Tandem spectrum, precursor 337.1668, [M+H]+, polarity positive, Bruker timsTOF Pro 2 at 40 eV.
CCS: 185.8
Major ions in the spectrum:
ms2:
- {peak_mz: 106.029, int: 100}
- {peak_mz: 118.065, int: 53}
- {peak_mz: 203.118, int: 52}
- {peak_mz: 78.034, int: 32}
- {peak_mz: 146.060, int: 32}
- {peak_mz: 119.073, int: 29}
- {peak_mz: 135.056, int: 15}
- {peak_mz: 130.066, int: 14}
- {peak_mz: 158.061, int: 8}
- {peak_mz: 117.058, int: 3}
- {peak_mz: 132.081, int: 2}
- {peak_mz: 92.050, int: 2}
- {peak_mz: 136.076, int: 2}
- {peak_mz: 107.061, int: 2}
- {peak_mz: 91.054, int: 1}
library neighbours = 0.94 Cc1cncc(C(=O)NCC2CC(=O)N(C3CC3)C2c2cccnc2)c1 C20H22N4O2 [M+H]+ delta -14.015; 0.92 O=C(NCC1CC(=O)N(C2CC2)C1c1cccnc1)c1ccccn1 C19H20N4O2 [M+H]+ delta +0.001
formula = C19H20N4O2
precursor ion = C19H21N4O2+
fragments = 203.118 C12H15N2O+; 146.060 C9H8NO+; 118.065 C8H8N+; 106.029 C6H4NO+; 78.034 C5H4N+
smiles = O=C(NCC1CC(=O)N(C2CC2)C1c1cccnc1)c1cccnc1
